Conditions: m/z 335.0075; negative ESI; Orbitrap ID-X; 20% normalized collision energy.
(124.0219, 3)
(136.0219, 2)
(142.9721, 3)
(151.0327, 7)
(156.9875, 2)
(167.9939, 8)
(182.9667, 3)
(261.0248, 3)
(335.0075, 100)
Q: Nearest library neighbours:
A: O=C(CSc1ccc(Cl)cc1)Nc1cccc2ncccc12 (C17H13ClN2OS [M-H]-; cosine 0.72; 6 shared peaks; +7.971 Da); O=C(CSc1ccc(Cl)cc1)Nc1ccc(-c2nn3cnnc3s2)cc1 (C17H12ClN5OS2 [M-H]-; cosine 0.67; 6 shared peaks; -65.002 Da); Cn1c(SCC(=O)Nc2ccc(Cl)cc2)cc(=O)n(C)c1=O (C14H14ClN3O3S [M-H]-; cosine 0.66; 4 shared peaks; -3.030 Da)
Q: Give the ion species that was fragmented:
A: [M-H]-
Q: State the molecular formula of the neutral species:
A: C15H13ClN2OS2
Q: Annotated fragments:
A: 167.9939 C7H6NS2-; 142.9721 C6H4ClS-; 124.0219 C6H6NS-
Q: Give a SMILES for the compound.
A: N(C(=O)CSc1ccc(Cl)cc1)c1sc(C)c(C)c1C#N
